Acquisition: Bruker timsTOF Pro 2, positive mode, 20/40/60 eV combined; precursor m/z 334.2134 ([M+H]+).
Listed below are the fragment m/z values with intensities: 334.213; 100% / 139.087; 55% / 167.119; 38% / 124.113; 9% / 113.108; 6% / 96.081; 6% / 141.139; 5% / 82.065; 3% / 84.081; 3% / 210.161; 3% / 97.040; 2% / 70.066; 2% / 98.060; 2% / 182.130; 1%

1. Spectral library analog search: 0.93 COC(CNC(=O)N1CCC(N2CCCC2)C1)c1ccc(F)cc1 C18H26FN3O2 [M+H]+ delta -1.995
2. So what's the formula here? C18H27N3O3
3. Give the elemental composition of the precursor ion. C18H28N3O3+
4. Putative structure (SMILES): COc1ccc(OCCNC(=O)N2CCC(N3CCCC3)C2)cc1
